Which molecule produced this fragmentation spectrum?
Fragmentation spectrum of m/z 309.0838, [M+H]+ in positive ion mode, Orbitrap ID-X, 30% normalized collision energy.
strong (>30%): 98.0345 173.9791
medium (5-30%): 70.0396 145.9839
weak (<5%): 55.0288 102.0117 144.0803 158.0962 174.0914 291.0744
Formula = C13H16N4OS2
Smiles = CCc1cccc(C)c1NC(=O)CSc1nnc(N)s1
Name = 2-[(5-amino-1,3,4-thiadiazol-2-yl)sulfanyl]-N-(2-ethyl-6-methylphenyl)acetamide
